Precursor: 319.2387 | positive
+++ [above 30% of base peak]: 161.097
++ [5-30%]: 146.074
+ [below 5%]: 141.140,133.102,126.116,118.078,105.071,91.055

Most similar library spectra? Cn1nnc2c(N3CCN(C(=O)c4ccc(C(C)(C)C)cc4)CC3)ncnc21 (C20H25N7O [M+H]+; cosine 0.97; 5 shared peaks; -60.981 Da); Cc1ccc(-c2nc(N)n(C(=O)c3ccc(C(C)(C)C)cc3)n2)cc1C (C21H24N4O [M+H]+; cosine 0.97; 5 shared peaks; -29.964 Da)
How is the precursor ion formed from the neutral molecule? [M+H]+
Formula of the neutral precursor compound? C19H30N2O2
Peak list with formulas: 161.097 C11H13O+; 146.074 C10H10O+; 133.102 C10H13+; 118.078 C9H10+
Substructure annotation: amide, alcohol, tertiary amine, benzene ring, piperazine
Enter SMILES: CC(O)CN1CCN(C(=O)c2ccc(C(C)(C)C)cc2)C(C)C1
Instrument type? Bruker timsTOF Pro 2
Which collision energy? 40 eV
Collision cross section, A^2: 189.9
